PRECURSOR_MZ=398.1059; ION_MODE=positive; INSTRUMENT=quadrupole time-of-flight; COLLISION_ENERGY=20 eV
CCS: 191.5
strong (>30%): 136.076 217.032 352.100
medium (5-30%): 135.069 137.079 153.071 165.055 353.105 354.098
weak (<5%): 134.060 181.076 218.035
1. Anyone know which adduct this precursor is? [M+H]+
2. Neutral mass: 397.0984
3. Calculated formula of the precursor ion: C21H20NO5S+
4. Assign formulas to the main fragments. 352.100 C20H18NO3S+, 217.032 C12H9O2S+, 165.055 C9H9O3+, 153.071 C12H9+, 136.076 C8H10NO+, 135.069 C8H9NO+, 134.060 C8H8NO+
5. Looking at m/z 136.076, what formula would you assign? C8H10NO+
6. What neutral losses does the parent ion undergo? CH2O2 (formic acid (or H2O + CO)) to 352.100
7. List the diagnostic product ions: 136.076 = tyrosine immonium
8. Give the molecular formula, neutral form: C21H19NO5S
9. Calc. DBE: 13
10. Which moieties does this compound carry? carboxylic acid; phenol; sulfonamide; benzene ring
11. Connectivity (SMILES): O=C(O)C(Cc1ccc(O)cc1)NS(=O)(=O)c1ccc(-c2ccccc2)cc1
